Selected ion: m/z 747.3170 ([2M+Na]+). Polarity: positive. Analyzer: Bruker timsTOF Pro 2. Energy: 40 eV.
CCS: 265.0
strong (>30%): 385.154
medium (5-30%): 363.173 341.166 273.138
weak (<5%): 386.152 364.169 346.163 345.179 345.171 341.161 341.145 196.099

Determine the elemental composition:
C19H23FN2O4
Can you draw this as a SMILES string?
Cc1ccc(CNC(=O)C2CCN(C(=O)C3(C(=O)O)CC3)CC2)cc1F
